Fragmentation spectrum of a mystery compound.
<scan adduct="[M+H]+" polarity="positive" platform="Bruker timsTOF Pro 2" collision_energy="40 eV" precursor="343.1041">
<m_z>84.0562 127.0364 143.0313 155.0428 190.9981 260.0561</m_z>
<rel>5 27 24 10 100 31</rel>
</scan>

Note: [M+H]+ assumed; M = 343.1041 - 1.0073 = 342.0968 Da.
Elemental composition C14H16F2N4O2S (+1.8 ppm, RDBE 8), picked from 91 formulas within 10 ppm.
Assign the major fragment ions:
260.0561 C11H12F2NO2S+, loss of C3H5N3
190.9981 C7H5F2O2S+, loss of C7H12N4
127.0364 C7H5F2+, loss of C7H12N4O2S
84.0562 C3H6N3+, loss of C11H11F2NO2S
These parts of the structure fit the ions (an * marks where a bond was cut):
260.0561 *C1CCCN1S(=O)(=O)c1cc(F)c(C)cc1F
190.9981 *S(=O)(=O)c1cc(F)c(C)cc1F
127.0364 *c1cc(F)c(C)cc1F
84.0562 *c1nncn1C
Best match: Cc1cc(F)c(S(=O)(=O)N2CCCC2c2nncn2C)cc1F [C14H16F2N4O2S]
